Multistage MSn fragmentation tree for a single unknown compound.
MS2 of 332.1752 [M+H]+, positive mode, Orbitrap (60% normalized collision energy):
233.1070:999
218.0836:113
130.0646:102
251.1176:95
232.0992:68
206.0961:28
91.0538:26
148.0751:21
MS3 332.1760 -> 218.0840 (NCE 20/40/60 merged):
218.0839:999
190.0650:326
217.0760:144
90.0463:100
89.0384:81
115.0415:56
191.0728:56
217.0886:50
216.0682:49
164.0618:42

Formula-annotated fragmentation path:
C21H22N3O+ -(C6H12NO)-> C15H10N2+
1. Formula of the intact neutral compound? C21H21N3O
2. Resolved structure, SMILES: N1(C(=O)c2cc(Nc3ccccc3)c3cc(C)ccc3n2)CCCC1
